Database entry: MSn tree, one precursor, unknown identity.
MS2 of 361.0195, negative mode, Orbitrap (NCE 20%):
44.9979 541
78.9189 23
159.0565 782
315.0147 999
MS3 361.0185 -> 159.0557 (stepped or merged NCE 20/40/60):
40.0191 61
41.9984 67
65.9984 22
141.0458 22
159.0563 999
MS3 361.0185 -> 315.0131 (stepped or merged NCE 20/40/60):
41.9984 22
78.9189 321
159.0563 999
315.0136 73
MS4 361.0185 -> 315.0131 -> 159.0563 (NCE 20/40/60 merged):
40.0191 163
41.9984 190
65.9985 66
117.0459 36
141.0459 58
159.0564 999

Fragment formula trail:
C16H14BrN2O3- -(C7H7BrO2)-> C9H7N2O-
C16H14BrN2O3- -(CH2O2)-> C15H12BrN2O- -(C6H5Br)-> C9H7N2O-
Ion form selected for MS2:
[M+HCOO]-
From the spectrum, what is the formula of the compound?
C15H13BrN2O
Annotated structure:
C1(C)(c2ccc(Br)cc2)NC(=O)c2ccccc2N1
Proper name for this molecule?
2-(4-bromophenyl)-2-methyl-2,3-dihydro-4(1H)-quinazolinone
